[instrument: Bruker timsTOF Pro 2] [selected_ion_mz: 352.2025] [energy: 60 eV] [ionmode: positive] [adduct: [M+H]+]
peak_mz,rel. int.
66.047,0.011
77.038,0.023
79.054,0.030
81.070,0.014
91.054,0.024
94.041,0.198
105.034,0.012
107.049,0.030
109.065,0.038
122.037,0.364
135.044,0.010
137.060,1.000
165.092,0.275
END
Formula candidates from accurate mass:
C13H27ClFN7O (+0.7 ppm), C21H25N3O2 (+1.6 ppm), C19H24F3N3 (+8.5 ppm); 34 CHNOPSFCl formulas within 10 ppm
Molecular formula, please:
C21H25N3O2
What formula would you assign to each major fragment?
165.092 C10H13O2+, 137.060 C8H9O2+, 109.065 C7H9O+, 107.049 C7H7O+
Q: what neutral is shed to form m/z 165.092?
C11H13N3
Diagnostic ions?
107.049 = hydroxybenzyl; 91.054 = benzyl/tropylium; 77.038 = phenyl
What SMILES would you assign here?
CCOc1cc(CN2CCCC2c2nc3ccccc3[nH]2)ccc1OC
